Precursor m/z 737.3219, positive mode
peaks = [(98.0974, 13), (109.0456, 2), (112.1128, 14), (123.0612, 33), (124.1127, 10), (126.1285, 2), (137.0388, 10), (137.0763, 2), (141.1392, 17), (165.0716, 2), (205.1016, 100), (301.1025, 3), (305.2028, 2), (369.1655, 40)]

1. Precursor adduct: [2M+H]+
2. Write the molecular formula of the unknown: C18H25FN2O3S
3. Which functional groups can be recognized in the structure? amide, sulfonamide, benzene ring, aryl fluoride
4. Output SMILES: CC(CC(=O)N1CC(S(=O)(=O)NC2CCCC2)C1)c1ccccc1F
5. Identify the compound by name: N-cyclopentyl-1-[3-(2-fluorophenyl)butanoyl]azetidine-3-sulfonamide
6. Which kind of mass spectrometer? Bruker timsTOF Pro 2
7. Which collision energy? 60 eV
8. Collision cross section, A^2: 260.1
